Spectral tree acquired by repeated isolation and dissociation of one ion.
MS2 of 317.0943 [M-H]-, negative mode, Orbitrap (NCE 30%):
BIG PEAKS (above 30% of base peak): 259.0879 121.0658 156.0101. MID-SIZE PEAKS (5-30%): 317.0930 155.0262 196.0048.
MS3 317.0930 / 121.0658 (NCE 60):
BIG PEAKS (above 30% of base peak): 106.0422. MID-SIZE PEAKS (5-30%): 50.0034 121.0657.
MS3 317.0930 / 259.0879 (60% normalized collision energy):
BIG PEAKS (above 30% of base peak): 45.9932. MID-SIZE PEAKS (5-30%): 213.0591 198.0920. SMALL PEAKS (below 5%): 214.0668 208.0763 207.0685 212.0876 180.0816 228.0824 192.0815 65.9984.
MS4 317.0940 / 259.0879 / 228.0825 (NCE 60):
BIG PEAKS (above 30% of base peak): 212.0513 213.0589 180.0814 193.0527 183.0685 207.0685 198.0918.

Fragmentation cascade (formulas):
C16H14FN2O4-, minus C8H5FN2O3 gives C8H9O-
C16H14FN2O4-, minus C2H2O2 gives C14H12FN2O2-, minus HNO gives C14H11FNO-
Identify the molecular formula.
C16H15FN2O4
Give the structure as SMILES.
CCc1ccc(OCC(=O)Nc2ccc(F)c([N+](=O)[O-])c2)cc1
